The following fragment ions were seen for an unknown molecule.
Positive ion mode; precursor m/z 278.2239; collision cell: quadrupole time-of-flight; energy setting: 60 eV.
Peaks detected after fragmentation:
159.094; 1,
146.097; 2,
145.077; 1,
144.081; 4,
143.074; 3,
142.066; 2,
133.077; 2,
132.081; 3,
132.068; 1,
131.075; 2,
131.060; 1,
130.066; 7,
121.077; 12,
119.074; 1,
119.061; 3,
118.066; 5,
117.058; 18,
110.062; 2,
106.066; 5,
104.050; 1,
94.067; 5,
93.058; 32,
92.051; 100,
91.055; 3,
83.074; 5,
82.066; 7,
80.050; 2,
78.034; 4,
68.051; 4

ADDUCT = [M+H]+
PRECURSOR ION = C16H28N3O+
FRAGMENTS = 121.077 C7H9N2+; 117.058 C8H7N+; 92.051 C6H6N+
FORMULA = C16H27N3O
RDBE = 5
SMILES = CCC(C)(O)CNC1CCN(Cc2ccccn2)CC1
